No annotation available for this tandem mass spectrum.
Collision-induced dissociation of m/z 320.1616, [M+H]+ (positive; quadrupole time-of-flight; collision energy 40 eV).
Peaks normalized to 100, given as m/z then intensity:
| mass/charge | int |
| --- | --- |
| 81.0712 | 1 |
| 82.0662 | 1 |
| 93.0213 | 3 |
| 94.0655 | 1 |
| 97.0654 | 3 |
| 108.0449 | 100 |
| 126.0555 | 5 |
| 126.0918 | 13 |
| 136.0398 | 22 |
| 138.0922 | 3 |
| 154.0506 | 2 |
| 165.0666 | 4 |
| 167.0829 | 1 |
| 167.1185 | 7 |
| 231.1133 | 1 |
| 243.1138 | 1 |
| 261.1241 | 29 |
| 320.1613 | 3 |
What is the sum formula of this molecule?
C16H21N3O4
Elucidated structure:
CNC(=O)C12CCOCC1CN(C(=O)c1cc(OC)ccn1)C2
